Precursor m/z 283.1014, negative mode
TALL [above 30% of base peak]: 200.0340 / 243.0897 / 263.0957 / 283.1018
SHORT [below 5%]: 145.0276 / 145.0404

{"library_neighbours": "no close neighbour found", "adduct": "[M-H]-", "neutral_mass": "284.1085", "candidate_formulas": "C12H14F2N4O2 (+0.7 ppm), C7H15ClF2N8 (+3.7 ppm), C11H18F2O6 (+5.4 ppm), C10H20O9 (-7.2 ppm), C13H23Cl2FO (-8.2 ppm); 28 CHNOPSFCl formulas within 10 ppm", "formula": "C12H14F2N4O2", "precursor_ion": "C12H13F2N4O2-", "neutral_losses": "FH (hydrogen fluoride) to 263.0957", "smiles": "N(CC(F)F)(C(=O)c1cccn2c(=O)[nH]nc12)C(C)C", "instrument": "Bruker timsTOF Pro 2", "collision_energy": "20 eV", "ccs": "162.4"}
